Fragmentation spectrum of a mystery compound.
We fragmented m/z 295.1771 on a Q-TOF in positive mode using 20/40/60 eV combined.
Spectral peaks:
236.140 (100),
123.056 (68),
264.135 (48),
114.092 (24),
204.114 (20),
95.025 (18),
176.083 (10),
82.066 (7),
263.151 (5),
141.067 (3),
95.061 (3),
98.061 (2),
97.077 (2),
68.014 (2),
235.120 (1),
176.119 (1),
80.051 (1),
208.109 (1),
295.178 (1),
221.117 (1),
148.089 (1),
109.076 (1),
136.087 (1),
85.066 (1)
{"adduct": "[M+H]+", "formula": "C14H22N4O3", "rdbe": "6", "groups": "amide, methoxy, pyrrolidine, imidazole", "smiles": "C1CN(C(=O)c2nccn2CC)C(COC)(C(=O)NC)C1", "name": "1-(1-ethyl-1H-imidazole-2-carbonyl)-2-(methoxymethyl)-N-methylpyrrolidine-2-carboxamide"}
